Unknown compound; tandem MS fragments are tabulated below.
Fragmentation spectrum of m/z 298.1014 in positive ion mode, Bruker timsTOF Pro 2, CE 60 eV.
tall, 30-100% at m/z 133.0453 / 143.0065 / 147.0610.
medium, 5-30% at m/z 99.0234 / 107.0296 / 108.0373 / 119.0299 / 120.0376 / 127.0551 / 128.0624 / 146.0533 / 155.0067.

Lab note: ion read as [M+H]+, so M = 298.1014 - 1.0073 = 297.0941 Da.
formula_candidates=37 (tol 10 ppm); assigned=C15H17ClFNO2; error=+3.2 ppm; rdbe=7
Given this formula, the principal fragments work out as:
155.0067 C8H5ClF+, loss of C7H13NO2
147.0610 C10H8F+, loss of C5H10ClNO2
146.0533 C10H7F+, loss of C5H11ClNO2
143.0065 C7H5ClF+, loss of C8H13NO2
133.0453 C9H6F+, loss of C6H12ClNO2
128.0624 C10H8+, loss of C5H10ClFNO2
120.0376 C8H5F+, loss of C7H13ClNO2
119.0299 C8H4F+, loss of C7H14ClNO2
107.0296 C7H4F+, loss of C8H14ClNO2
Give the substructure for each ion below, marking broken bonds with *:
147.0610 *CC1(c2ccc(F)cc2*)CC1
146.0533 *CC1(c2ccc(F)cc2*)CC1
133.0453 *c1cc(F)ccc1C1(*)CC1
This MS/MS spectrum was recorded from O=C(NCC1(c2ccc(F)cc2Cl)CC1)C1CCOC1, which has the formula C15H17ClFNO2.
